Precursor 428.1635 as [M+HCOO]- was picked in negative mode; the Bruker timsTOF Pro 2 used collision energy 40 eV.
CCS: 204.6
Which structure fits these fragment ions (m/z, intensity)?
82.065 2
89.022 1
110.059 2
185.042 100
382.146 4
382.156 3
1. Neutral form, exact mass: 383.1667
2. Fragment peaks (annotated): 382.156 C21H24N3O2S-, 185.042 C12H9S-
3. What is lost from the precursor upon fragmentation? CH2O2 (formic acid from the adduct) to 382.156
4. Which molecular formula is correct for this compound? C21H25N3O2S
5. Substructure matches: amide, primary amine, benzene ring, piperidine, thiophene
6. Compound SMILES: NCCNC(=O)C1CCCN(C(=O)c2cc3c(s2)-c2ccccc2CC3)C1
